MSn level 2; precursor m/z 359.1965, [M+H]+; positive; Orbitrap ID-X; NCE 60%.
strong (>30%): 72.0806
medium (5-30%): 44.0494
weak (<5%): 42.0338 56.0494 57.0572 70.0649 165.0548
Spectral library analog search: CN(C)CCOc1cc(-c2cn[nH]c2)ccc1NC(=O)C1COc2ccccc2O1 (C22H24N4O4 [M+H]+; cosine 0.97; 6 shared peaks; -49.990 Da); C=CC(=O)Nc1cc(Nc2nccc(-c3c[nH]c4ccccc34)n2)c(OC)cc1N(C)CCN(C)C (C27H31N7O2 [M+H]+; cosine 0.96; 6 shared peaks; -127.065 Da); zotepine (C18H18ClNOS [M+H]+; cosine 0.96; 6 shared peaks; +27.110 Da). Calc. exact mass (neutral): 358.1893. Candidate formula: C20H26N2O4. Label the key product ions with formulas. 165.0548 C9H9O3+; 72.0806 C4H10N+; 70.0649 C4H8N+; 44.0494 C2H6N+. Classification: Benzoic acids and derivatives. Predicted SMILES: COc1ccc(C(=O)NCc2ccc(OCCN(C)C)cc2)cc1OC. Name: Itopride.
